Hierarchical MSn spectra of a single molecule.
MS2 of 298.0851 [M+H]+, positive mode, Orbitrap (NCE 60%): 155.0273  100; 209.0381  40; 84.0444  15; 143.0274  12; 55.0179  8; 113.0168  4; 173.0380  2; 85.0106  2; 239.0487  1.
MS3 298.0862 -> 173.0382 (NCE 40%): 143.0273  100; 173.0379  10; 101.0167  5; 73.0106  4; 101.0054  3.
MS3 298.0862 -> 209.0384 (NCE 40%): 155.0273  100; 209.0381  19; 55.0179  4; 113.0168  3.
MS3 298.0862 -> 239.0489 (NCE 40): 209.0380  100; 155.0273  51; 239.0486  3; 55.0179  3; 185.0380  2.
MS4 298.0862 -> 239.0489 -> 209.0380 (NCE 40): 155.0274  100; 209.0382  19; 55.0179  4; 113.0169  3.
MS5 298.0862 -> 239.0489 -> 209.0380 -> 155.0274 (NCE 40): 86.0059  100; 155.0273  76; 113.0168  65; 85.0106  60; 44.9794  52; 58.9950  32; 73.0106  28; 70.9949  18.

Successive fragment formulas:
C12H16N3O4S+ -(C6H7NO2)-> C6H9N2O2S+
C12H16N3O4S+ -(C3H7NO2)-> C9H9N2O2S+
C12H16N3O4S+ -(C2H5NO)-> C10H11N2O3S+ -(CH2O)-> C9H9N2O2S+ -(C3H2O)-> C6H7N2OS+
Question: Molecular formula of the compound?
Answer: C12H15N3O4S
Question: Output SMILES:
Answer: CC(=O)N1CC(C(=O)Nc2ncc(C3(O)COC3)s2)C1
